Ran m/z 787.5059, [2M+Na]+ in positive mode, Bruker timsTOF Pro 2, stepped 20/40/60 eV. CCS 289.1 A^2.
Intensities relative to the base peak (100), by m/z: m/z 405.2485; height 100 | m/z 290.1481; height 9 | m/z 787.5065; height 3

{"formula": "C19H34N4O4", "precursor_ion": "C38H68N8NaO8+", "fragments": "290.1481 C13H21N3NaO3+", "smiles": "O(C)C1CCN(C(=O)NCC2(NC(=O)N3CCC(OC)CC3)CCC2)CC1"}
